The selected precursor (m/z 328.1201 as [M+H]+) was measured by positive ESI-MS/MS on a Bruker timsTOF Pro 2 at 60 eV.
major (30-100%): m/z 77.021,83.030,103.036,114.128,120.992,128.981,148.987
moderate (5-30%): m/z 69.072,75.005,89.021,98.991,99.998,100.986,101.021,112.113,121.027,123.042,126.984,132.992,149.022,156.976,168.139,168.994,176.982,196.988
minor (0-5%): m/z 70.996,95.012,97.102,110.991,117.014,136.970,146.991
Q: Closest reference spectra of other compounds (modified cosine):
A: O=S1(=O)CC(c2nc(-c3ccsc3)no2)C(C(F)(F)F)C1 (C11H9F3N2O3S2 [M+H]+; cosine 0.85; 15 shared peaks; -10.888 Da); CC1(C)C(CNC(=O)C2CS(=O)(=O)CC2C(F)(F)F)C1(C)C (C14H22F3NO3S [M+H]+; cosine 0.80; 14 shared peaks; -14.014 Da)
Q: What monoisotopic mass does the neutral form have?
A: 327.1116
Q: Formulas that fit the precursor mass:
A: C15H18FNO6 (+3.1 ppm), C13H20F3NO3S (+3.7 ppm), C10H20Cl2FN7 (-4.0 ppm), C11H23ClN3O4P (+4.1 ppm); 46 CHNOPSFCl formulas within 10 ppm
Q: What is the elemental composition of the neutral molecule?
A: C13H20F3NO3S
Q: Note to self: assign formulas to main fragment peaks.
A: 196.988 C6H4F3O2S+, 168.994 C5H4F3OS+, 148.987 C5H3F2OS+, 121.027 C5H4F3+, 114.128 C7H16N+, 103.036 C5H5F2+, 77.021 C3H3F2+, 75.005 C3HF2+
Q: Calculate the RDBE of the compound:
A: 3
Q: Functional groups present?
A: amide, sulfone, trifluoromethyl
Q: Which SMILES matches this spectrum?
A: CC1CCCN(C(=O)C2CS(=O)(=O)CC2C(F)(F)F)CC1
Q: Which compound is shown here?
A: 3-(4-methylazepane-1-carbonyl)-4-(trifluoromethyl)-1lambda6-thiolane-1,1-dione
